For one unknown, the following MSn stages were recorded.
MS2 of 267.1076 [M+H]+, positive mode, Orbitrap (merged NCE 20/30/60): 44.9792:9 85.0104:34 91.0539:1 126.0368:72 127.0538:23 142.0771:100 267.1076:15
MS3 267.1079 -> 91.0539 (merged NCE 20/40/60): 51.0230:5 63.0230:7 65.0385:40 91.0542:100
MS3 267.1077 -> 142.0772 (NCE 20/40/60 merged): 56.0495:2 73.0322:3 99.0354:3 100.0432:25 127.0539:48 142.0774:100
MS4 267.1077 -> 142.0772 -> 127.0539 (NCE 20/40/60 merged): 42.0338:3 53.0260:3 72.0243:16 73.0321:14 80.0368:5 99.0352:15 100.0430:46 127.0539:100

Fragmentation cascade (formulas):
C12H16FN4S+ -(C6H7NS)-> C6H9FN3+ -(CH3)-> C5H6FN3+
1. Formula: C12H15FN4S
2. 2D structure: CCc1ncnc(NCc2sc(C)nc2C)c1F
